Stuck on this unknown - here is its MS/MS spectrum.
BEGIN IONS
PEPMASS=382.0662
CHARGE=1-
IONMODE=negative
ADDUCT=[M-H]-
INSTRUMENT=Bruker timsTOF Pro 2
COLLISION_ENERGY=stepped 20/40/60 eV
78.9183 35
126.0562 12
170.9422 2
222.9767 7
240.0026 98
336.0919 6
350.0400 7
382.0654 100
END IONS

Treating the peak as [M-H]- leaves a neutral of 382.0662 + 1.0073 = 383.0735 Da.
The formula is C17H22BrNO4 (+0.7 ppm, RDBE 7).
The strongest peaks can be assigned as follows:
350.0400 C16H17BrNO3-, loss of methanol (CH4O)
240.0026 C10H11BrNO-, loss of C7H10O3
222.9767 C10H8BrO-, loss of C7H13NO3
126.0562 C6H8NO2-, loss of C11H13BrO2
78.9183 Br-, loss of C17H21NO4; bromide
Identified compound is 5-[2-(5-bromo-2-methoxyphenyl)pyrrolidin-1-yl]-3-methyl-5-oxopentanoic acid; C17H22BrNO4; COc1ccc(Br)cc1C1CCCN1C(=O)CC(C)CC(=O)O
